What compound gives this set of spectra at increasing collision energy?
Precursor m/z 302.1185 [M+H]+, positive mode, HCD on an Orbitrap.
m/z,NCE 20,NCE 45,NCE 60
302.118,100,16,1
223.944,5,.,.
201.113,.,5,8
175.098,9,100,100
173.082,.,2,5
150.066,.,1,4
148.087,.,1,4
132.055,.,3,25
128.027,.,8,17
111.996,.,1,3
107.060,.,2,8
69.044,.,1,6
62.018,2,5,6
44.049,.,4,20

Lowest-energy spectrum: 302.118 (C13H16N7S+) on top. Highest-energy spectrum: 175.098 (C9H11N4+) on top.
fragments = 175.098 C9H11N4+; 132.055 C7H6N3+; 128.027 C4H6N3S+; 44.049 C2H6N+
formula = C13H15N7S
smiles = Cn1ccc2c(N3CCN(c4cnsn4)CC3)ncnc21
